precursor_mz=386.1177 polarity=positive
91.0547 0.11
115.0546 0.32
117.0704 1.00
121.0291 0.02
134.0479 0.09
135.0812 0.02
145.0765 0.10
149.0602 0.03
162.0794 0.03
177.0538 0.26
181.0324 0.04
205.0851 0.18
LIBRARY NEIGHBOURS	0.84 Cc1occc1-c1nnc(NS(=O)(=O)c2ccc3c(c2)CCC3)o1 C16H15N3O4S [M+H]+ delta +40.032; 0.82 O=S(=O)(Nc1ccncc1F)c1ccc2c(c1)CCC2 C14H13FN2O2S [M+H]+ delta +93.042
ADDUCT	[M+H]+
FORMULA	C19H19N3O4S
FRAGMENTS	181.0324 C9H9O2S+, 162.0794 C9H10N2O+, 145.0765 C9H9N2+, 134.0479 C7H6N2O+, 117.0704 C9H9+, 115.0546 C9H7+, 91.0547 C7H7+
DIAGNOSTIC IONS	91.0547 = benzyl/tropylium
SMILES	CCOc1ccc(-c2nnc(NS(=O)(=O)c3ccc4c(c3)CCC4)o2)cc1
INSTRUMENT	Bruker timsTOF Pro 2
COLLISION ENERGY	40 eV
CCS	199.1
